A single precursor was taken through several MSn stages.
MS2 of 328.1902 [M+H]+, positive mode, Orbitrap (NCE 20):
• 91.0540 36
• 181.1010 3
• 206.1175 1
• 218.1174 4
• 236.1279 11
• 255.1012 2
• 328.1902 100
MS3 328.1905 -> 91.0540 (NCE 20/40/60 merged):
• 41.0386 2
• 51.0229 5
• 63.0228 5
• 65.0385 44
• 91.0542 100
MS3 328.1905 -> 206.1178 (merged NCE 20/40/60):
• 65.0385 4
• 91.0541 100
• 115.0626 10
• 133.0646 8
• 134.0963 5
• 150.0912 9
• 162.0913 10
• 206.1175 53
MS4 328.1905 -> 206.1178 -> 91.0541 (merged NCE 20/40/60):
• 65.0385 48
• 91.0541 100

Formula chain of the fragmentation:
C20H26NO3+ -(C13H19NO3)-> C7H7+
C20H26NO3+ -(C8H10O)-> C12H16NO2+ -(C5H9NO2)-> C7H7+
1. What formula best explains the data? C20H25NO3
2. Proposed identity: ((2R,6S)-4-benzyl-6-(benzyloxymethyl)morpholin-2-yl)methanol
3. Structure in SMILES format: OCC1CN(Cc2ccccc2)CC(COCc2ccccc2)O1
